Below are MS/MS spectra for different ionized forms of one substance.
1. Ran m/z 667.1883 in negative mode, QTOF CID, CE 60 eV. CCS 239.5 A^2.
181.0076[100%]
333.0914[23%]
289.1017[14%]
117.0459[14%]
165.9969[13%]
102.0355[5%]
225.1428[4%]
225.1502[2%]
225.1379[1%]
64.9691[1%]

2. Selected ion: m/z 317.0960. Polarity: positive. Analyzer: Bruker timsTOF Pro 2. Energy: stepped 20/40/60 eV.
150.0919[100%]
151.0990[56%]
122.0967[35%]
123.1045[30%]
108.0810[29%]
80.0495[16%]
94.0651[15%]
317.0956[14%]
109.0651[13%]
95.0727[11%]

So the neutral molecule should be 334.0978 from 667.1883 as [2M-H]-, 334.0993 from 317.0960 as [M+H-H2O]+.
Q: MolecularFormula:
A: C16H18N2O4S
Q: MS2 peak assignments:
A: from the [2M-H]- precursor, 333.0914 C16H17N2O4S-, 289.1017 C15H17N2O2S-, 181.0076 C7H5N2O2S-, 165.9969 C7H4NO2S-, 102.0355 C7H4N-
Q: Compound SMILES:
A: N#Cc1ccccc1S(=O)(=O)N1CCC(C2(C(=O)O)CC2)CC1
